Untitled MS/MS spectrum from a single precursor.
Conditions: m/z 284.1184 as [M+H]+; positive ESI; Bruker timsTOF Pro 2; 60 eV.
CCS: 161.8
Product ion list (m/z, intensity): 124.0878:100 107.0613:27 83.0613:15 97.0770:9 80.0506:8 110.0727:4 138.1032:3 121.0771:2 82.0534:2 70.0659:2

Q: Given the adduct [M+H]+, what is the neutral mass? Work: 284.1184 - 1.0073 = 283.1111 Da.
Mass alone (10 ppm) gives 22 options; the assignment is C11H17N5O2S, error +2.9 ppm, RDBE 6.
With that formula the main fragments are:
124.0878 C6H10N3+, loss of C5H8N2O2S
110.0727 C5H8N3+, loss of C6H10N2O2S
107.0613 C6H7N2+, loss of C5H11N3O2S
97.0770 C5H9N2+, loss of C6H9N3O2S
83.0613 C4H7N2+, loss of C7H11N3O2S
80.0506 C5H6N+, loss of C6H12N4O2S
The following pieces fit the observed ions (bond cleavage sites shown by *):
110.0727 *Nc1c(C)nn(*)c1C
97.0770 *c1c(C)nn(*)c1C
83.0613 *c1ccnn1C
It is N-(1-ethyl-3,5-dimethyl-1H-pyrazol-4-yl)-1-methyl-1H-pyrazole-5-sulfonamide, C11H17N5O2S; SMILES string CCn1nc(C)c(NS(=O)(=O)c2ccnn2C)c1C.
